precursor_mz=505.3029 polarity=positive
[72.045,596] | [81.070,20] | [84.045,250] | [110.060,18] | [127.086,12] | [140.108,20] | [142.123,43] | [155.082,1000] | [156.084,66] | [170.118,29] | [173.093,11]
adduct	[2M+H]+
formula	C13H20N2O3
groups	amide; lactam; morpholine
smiles	CC1(C2CC2)COCCN1C(=O)C1CCC(=O)N1
instrument	Bruker timsTOF Pro 2
collision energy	60 eV
ccs	208.5
